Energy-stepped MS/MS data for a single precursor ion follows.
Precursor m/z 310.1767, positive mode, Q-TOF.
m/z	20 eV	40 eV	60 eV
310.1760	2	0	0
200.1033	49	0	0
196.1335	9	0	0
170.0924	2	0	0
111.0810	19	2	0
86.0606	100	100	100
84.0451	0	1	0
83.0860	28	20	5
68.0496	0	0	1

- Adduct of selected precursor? [M+H]+
- Propose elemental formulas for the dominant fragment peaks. 200.1033 C8H14N3O3+; 111.0810 C7H11O+; 86.0606 C4H8NO+; 83.0860 C6H11+
- Formula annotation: C15H23N3O4
- Inferred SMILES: COCc1nc(C2COCCN2C(=O)C2CC(C)(C)C2)no1
